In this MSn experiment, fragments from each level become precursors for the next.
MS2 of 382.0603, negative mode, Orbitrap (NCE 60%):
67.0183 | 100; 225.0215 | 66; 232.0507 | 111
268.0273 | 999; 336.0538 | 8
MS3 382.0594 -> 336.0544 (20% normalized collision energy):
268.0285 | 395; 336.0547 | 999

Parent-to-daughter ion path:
C19H13ClN3O4- -(CH2O2)-> C18H11ClN3O2-
1. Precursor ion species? [M+HCOO]-
2. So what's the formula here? C18H12ClN3O2
3. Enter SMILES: O=C(Nc1ccc(Cl)c(-c2nc3ccccc3[nH]2)c1)c1ccco1
